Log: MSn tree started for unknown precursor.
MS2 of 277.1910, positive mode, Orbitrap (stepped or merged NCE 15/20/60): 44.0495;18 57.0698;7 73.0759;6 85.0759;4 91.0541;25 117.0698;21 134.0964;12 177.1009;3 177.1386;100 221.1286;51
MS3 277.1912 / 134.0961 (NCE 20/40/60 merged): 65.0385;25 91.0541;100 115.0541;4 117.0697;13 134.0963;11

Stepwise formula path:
C16H25N2O2+, minus C7H13NO2 gives C9H12N+
1. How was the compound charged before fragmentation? [M+H]+
2. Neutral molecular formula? C16H24N2O2
3. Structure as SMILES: CC(C)(C)OC(=O)N1CCNCC1Cc1ccccc1
4. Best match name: (S)-1-Boc-2-benzylpiperazine
